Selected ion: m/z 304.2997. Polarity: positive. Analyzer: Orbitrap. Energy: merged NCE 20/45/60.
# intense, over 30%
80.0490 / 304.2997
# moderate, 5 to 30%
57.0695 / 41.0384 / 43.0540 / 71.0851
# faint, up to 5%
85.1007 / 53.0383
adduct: [M]+
formula: C21H38N+
smiles: CCCCCCCCCCCCCCCC[n+]1ccccc1
name: Cetylpyridinium
